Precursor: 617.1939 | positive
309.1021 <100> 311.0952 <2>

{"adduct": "[2M+H]+", "neutral_mass": "308.0943", "formula": "C13H16N4O3S", "instrument": "Bruker timsTOF Pro 2", "collision_energy": "20 eV", "ccs": "226.2"}
